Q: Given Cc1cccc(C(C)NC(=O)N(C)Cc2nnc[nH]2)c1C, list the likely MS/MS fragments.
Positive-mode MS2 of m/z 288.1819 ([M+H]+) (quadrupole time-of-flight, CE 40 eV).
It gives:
#Mass,RA,Ion
91.054,16,C7H7+
105.070,7,C8H9+
113.083,24,C4H9N4+
131.086,42,C10H11+
133.015,2,
133.103,100,C10H13+
147.016,4,
246.173,10,C13H20N5+
